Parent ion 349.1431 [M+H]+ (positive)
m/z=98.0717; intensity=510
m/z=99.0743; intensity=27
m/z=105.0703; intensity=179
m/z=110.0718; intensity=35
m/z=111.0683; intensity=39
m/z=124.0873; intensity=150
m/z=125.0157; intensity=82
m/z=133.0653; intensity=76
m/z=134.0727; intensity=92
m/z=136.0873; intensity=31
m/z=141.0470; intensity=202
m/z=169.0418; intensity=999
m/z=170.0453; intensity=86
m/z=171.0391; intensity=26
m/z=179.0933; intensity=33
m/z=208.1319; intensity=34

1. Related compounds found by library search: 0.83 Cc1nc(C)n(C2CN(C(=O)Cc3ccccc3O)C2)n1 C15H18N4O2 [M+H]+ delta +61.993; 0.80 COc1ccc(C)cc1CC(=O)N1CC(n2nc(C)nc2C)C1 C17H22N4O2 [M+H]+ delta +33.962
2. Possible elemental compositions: C17H21ClN4O2 (+1.5 ppm), C15H20N6O2S (-2.9 ppm), C15H25FN2O2S2 (+4.8 ppm); 82 CHNOPSFCl formulas within 10 ppm
3. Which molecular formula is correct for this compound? C17H21ClN4O2
4. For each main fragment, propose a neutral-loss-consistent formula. 169.0418 C9H10ClO+; 141.0470 C8H10Cl+; 124.0873 C6H10N3+; 105.0703 C8H9+; 98.0717 C4H8N3+
5. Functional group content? amide, benzene ring, aryl chloride
6. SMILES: Cc1ccc(Cl)c(OC(C)C(=O)N2CC(n3nc(C)nc3C)C2)c1
7. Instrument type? Bruker timsTOF Pro 2
8. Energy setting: 40 eV
9. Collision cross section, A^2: 182.8
